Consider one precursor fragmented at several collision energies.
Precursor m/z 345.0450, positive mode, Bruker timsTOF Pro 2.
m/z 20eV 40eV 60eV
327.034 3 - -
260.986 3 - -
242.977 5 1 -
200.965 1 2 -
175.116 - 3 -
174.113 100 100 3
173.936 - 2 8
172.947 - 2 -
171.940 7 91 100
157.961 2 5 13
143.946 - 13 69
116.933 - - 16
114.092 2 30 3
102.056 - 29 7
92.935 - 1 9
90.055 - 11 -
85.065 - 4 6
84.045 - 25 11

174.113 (C8H16NO3+) is most intense at low collision energy but is overtaken by 171.940 (C5H3BrNO+) at high collision energy.
ADDUCT: [M+H]+
FORMULA: C13H17BrN2O4
NAME: 3-[1-(4-bromo-1H-pyrrol-2-yl)-N-(oxan-4-yl)formamido]propanoic acid
SMILES: O=C(O)CCN(C(=O)c1cc(Br)c[nH]1)C1CCOCC1
